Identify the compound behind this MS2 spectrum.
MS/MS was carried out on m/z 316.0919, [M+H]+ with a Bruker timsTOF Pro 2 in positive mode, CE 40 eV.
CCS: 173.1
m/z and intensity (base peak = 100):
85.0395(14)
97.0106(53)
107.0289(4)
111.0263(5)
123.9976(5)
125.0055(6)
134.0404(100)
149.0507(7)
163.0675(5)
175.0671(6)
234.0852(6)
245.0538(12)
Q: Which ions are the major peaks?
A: 245.0538 C13H10FN2S+, 175.0671 C10H8FN2+, 163.0675 C9H8FN2+, 149.0507 C8H6FN2+, 134.0404 C8H5FN+, 125.0055 C6H5OS+, 97.0106 C5H5S+, 85.0395 C3H5N2O+
Q: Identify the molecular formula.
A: C16H14FN3OS
Q: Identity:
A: 4-fluoro-3-{[3-oxo-2-(thiophen-2-yl)piperazin-1-yl]methyl}benzonitrile
Q: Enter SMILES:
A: N#Cc1ccc(F)c(CN2CCNC(=O)C2c2cccs2)c1
